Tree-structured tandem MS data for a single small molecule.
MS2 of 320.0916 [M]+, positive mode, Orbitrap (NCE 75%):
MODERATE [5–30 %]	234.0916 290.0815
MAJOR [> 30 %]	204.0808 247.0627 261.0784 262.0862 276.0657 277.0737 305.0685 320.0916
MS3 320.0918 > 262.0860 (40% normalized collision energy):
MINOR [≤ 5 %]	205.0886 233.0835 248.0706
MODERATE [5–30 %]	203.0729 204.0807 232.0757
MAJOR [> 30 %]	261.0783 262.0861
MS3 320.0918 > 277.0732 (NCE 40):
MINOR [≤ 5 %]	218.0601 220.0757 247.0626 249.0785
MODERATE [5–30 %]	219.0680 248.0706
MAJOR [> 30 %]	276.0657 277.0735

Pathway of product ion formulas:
C19H14NO4+ -(C2H2O2)-> C17H12NO2+
C19H14NO4+ -(C2H3O)-> C17H11NO3+
formula	C19H14NO4+
class	Alkaloids and derivatives / Protoberberine alkaloids and derivatives
smiles	c1c2c(cc3c1OCO3)-c1cc3cc4c(cc3c[n+]1CC2)OCO4
name	Pseudocoptisine
